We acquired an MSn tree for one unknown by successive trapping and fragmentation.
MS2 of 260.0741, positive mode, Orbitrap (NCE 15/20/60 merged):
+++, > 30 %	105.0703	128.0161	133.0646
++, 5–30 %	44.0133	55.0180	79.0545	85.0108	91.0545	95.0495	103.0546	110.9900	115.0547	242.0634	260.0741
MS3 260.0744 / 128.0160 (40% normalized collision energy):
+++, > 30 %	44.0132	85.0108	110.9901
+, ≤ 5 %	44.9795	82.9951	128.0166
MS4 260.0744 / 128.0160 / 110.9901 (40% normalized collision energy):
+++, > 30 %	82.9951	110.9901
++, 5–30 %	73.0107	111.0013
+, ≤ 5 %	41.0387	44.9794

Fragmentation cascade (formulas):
C14H14NO2S+, minus C9H8O gives C5H6NOS+, minus H3N gives C5H3OS+
Which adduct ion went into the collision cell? [M+H]+
Elemental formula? C14H13NO2S
Elucidated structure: c1cscc1C(=O)NC1c2ccccc2CC1O
